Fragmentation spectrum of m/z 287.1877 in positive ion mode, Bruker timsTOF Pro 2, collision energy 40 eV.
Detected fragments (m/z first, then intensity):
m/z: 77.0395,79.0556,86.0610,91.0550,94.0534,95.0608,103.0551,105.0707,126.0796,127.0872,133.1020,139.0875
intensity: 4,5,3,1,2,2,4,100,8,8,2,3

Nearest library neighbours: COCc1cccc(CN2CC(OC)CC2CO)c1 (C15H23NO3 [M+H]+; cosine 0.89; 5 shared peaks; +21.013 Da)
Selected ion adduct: [M+H]+
Possible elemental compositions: C15H27ClN2O (-2.7 ppm), C16H22N4O (+3.7 ppm), C11H22F4N4 (+8.3 ppm), C15H26O5 (+8.4 ppm); 11 CHNOPSFCl formulas within 10 ppm
Formula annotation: C16H22N4O
Rings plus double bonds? 8
Report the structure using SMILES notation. Cc1cccc(CC(C)NC2COCC2n2ccnn2)c1
